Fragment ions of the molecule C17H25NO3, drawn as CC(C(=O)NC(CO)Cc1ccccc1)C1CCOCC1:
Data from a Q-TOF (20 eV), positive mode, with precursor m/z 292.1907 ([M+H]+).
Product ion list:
strong (>30%): 292.190 [C17H26NO3+] 152.108 [C9H14NO+] 141.091 [C8H13O2+] 134.097 [C9H12N+] 117.070 [C9H9+] 97.065 [C6H9O+] 83.049 [C5H7O+]
medium (5-30%): 275.165 [C17H23O3+] 274.180 [C17H24NO2+] 113.096 [C7H13O+] 91.054 [C7H7+]
weak (<5%): 95.086 [C7H11+]
CCS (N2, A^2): 167.6
